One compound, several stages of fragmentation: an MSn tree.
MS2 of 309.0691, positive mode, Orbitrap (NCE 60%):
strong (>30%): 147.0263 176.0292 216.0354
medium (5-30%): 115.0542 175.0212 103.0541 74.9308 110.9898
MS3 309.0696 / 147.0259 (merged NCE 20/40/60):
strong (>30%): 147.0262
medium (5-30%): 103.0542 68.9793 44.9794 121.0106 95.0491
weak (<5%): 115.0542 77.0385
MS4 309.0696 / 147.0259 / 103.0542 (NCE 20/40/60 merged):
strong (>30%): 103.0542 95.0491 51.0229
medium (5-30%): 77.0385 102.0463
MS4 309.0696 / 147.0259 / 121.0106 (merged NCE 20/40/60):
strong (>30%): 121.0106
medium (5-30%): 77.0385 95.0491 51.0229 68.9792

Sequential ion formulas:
C17H13N2O2S+, minus C8H6N2O2 gives C9H7S+, minus CS gives C8H7+
C17H13N2O2S+, minus C8H6N2O2 gives C9H7S+, minus C2H2 gives C7H5S+
- Which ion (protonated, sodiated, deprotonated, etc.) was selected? [M+H-H2O]+
- Which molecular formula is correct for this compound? C17H14N2O3S
- Propose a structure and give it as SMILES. c1ccc2oc(NCC(O)c3ccc(-c4ccco4)s3)nc2c1
